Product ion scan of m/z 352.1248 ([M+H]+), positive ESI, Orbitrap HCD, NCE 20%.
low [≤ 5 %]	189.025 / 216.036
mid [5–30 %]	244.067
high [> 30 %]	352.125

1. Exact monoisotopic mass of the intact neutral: 351.1172
2. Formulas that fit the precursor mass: C9H24Cl2FN7S (+0.1 ppm), C17H22ClN3OS (+0.9 ppm), C14H17N5O6 (-1.0 ppm), C13H20F2N3O4P (+4.5 ppm); 38 CHNOPSFCl formulas within 5 ppm
3. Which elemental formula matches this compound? C17H22ClN3OS
4. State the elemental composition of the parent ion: C17H23ClN3OS+
5. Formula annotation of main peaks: 244.067 C10H15ClN3S+
6. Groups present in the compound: methoxy; thioether; benzene ring; pyrimidine; aryl chloride
7. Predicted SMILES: CCN(CC)c1nc(SC)nc(Cl)c1Cc1ccc(OC)cc1
